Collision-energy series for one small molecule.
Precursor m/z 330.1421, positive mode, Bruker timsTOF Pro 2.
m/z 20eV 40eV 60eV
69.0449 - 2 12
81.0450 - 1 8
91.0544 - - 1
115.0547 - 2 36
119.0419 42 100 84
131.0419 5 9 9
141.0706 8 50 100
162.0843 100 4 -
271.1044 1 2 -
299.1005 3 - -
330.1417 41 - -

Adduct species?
[M+H]+
Interpreted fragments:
162.0843 C6H10F2N3+; 119.0419 C4H5F2N2+; 69.0449 C3H5N2+
What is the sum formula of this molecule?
C18H17F2N3O
Top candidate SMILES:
CN(Cc1nccn1C(F)F)C(=O)Cc1ccc2ccccc2c1
